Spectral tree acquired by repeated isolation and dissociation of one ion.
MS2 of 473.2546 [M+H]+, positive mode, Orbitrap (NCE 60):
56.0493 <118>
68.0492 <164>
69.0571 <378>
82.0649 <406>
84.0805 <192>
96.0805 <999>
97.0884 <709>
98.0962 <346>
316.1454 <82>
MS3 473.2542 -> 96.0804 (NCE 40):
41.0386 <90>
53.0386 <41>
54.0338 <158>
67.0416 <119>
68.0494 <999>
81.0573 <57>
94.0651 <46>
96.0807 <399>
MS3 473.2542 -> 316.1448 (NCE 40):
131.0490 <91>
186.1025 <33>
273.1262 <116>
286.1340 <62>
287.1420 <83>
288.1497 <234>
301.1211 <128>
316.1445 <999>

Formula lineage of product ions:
C28H33N4O3+ -(C22H23N3O3)-> C6H10N+
Q: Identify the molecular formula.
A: C28H32N4O3
Q: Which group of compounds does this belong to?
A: Phenol ethers
Q: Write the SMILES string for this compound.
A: N1c2ccc(OCCN3CCCC3)c(c2)COCC=CCOCc2cccc(c2)-c2ccnc1n2
Q: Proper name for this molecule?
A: Pacritinib
